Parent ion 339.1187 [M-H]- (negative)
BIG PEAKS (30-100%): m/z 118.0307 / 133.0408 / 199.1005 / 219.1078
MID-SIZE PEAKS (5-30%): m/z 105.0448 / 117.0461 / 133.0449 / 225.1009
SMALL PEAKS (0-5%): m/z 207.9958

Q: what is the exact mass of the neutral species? 340.1257. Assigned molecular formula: C16H21FN2O3S. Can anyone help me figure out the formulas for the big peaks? 199.1005 C13H13NO-. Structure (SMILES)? CS(C)(=O)=NC(=O)c1ccc(NC(=O)C2CCC(F)CC2)cc1. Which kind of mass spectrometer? Bruker timsTOF Pro 2. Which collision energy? 60 eV. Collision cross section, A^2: 191.7.
